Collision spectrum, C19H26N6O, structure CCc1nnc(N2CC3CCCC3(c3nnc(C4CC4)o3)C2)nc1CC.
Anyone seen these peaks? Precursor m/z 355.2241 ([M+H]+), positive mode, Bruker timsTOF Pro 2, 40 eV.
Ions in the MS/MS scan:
s, >30%: [355.2252 [C19H27N6O+], 245.1772 [C14H21N4+], 165.1147 [C8H13N4+], 288.1831]
m, 5-30%: [153.1147 [C7H13N4+], 272.1876, 179.1301 [C9H15N4+], 191.1208 [C11H15N2O+]]
